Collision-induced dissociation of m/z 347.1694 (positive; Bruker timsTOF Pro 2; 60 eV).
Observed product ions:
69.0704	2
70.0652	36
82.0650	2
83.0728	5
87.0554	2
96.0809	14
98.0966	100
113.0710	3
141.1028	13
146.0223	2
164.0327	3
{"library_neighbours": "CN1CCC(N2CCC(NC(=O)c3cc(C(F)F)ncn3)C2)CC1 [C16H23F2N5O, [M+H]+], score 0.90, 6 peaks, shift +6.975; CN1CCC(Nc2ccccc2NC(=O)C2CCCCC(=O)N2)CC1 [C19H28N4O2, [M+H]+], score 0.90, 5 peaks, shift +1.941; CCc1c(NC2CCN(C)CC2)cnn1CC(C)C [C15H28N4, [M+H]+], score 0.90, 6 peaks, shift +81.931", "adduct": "[M+H]+", "neutral_mass": "346.1617", "formula": "C15H21F3N4O2", "fragments": "141.1028 C7H13N2O+, 98.0966 C6H12N+, 96.0809 C6H10N+, 83.0728 C5H9N+, 70.0652 C4H8N+", "smiles": "CN1CCC(NC(=O)NCCOc2ccc(C(F)(F)F)cn2)CC1"}
